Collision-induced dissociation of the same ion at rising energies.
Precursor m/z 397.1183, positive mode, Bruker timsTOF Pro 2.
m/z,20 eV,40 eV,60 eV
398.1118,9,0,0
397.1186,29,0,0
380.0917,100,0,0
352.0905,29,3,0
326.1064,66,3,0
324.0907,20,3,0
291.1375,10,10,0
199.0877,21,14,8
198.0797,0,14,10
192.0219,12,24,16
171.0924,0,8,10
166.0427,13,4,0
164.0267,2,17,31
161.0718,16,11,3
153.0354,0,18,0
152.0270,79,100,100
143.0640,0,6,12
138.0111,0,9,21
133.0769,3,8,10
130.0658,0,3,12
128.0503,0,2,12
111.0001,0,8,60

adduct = [M+H]+
formula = C19H17ClN6O2
smiles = Cc1c(C(=O)Nc2ccc3c(c2)N(C(N)=O)CC3)nnn1-c1ccccc1Cl
